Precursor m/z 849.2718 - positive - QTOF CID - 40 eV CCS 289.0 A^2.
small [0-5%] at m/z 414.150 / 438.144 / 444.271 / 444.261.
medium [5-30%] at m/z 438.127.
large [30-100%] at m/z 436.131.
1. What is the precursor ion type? [2M+Na]+
2. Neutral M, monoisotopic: 413.1409
3. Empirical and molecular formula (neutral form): C21H23N3O4S
4. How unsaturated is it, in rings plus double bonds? 12
